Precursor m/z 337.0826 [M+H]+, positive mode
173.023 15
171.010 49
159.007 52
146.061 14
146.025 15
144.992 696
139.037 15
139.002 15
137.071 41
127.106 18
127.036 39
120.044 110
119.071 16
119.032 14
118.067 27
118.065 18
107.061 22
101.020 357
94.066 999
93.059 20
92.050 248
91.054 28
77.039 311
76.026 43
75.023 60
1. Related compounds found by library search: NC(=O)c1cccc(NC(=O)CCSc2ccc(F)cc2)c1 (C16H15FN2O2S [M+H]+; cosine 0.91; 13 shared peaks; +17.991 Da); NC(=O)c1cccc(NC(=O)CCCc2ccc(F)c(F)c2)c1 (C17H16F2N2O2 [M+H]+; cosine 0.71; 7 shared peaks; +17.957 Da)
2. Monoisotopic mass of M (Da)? 336.0744
3. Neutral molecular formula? C16H14F2N2O2S
4. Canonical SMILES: NC(=O)c1cccc(NC(=O)CCSc2ccc(F)c(F)c2)c1
5. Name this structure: 3-{3-[(3,4-difluorophenyl)sulfanyl]propanamido}benzamide
6. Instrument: Bruker timsTOF Pro 2
7. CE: 60 eV
8. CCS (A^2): 167.7
